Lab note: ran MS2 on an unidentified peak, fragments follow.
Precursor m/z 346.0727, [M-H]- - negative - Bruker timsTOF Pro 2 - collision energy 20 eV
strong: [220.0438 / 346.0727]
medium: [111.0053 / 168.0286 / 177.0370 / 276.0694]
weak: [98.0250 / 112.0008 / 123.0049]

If [M-H]- is correct, the neutral compound is 346.0727 + 1.0073 = 347.0800 Da.
Mass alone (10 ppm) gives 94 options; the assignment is C15H16F3NO3S, error -0.9 ppm, RDBE 7.
Peak-by-peak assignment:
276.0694 C14H14NO3S-, loss of CHF3
220.0438 C11H10NO2S-, loss of C4H5F3O
Annotated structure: 5-methoxy-3-methyl-N-(4,4,4-trifluoro-3-hydroxybutyl)-1-benzothiophene-2-carboxamide (C15H16F3NO3S), COc1ccc2sc(C(=O)NCCC(O)C(F)(F)F)c(C)c2c1
